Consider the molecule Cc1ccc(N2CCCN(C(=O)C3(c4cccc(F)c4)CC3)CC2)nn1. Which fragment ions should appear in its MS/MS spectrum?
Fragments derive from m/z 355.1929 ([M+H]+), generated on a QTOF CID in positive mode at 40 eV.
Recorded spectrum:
mass = 109.045, abundance = 34, ion = C7H6F+
mass = 115.055, abundance = 125
mass = 133.046, abundance = 59, ion = C9H6F+
mass = 135.061, abundance = 999, ion = C9H8F+
mass = 150.103, abundance = 43
mass = 163.056, abundance = 31, ion = C10H8FO+
mass = 193.146, abundance = 28
mass = 220.115, abundance = 24, ion = C13H15FNO+
mass = 355.194, abundance = 79, ion = C20H24FN4O+
CCS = 173.6
